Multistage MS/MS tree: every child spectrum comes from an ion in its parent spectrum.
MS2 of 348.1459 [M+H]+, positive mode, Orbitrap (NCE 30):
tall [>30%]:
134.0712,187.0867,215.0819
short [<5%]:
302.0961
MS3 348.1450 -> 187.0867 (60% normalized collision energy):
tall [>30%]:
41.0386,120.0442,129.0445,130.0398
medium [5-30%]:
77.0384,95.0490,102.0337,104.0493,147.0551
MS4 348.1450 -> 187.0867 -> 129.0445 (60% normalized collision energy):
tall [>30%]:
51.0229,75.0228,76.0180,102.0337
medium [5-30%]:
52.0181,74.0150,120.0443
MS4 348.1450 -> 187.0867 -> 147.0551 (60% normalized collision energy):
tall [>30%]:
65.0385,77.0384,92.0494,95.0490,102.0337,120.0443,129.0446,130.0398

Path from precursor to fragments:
C19H18N5O2+ -(C8H7N3O)-> C11H11N2O+ -(C3H6O)-> C8H5N2+
C19H18N5O2+ -(C8H7N3O)-> C11H11N2O+ -(C3H4)-> C8H7N2O+
Write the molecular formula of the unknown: C19H17N5O2
Deduced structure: CCC(C(=O)Nc1nc2ccccc2[nH]1)n1cnc2ccccc2c1=O
